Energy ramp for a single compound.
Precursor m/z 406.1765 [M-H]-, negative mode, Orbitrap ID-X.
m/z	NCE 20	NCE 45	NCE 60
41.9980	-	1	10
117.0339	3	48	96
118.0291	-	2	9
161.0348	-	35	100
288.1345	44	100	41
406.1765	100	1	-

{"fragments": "288.1345 C15H18N3O3-; 117.0339 C8H5O-", "formula": "C23H25N3O4", "smiles": "C(CCN1CCOCC1)NC(=O)c1ccccc1NC(=O)c1cc2ccccc2o1"}
